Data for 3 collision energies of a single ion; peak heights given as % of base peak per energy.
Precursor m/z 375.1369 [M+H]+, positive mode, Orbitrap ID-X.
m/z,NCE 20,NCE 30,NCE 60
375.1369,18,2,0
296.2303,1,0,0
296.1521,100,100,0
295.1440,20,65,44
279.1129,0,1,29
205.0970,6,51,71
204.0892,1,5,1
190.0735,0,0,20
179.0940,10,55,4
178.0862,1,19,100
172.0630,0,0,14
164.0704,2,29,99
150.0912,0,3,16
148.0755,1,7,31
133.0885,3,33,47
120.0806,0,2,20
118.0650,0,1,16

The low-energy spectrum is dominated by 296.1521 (C18H20N2O2+), the high-energy spectrum by 178.0862 (C10H12NO2+).
For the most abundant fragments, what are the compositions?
296.1521 C18H20N2O2+; 295.1440 C18H19N2O2+; 279.1129 C17H15N2O2+; 205.0970 C11H13N2O2+; 190.0735 C10H10N2O2+; 179.0940 C10H13NO2+; 178.0862 C10H12NO2+; 164.0704 C9H10NO2+
Empirical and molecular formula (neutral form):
C19H22N2O4S
Inferred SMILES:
S(C)(=O)(=O)N1N=C(c2ccc(OC)c(OC)c2)CC1c1cccc(C)c1
